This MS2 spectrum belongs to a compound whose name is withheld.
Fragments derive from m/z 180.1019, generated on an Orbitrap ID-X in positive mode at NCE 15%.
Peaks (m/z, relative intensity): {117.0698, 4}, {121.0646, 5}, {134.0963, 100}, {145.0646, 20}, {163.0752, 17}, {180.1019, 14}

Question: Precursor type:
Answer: [M+H]+
Question: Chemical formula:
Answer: C10H13NO2
Question: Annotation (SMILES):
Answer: Cc1ccc(CC(N)C(=O)O)cc1
